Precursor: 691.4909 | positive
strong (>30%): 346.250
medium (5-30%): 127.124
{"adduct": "[2M+H]+", "formula": "C20H31N3O2", "fragments": "346.250 C20H32N3O2+, 127.124 C7H15N2+", "groups": "alcohol, tertiary amine, urea, benzene ring, piperazine, pyrrolidine", "smiles": "CC(C)(CO)C(CNC(=O)N1CCN2CCCC2C1)c1ccccc1", "instrument": "Bruker timsTOF Pro 2", "collision_energy": "20 eV", "ccs": "264.1"}
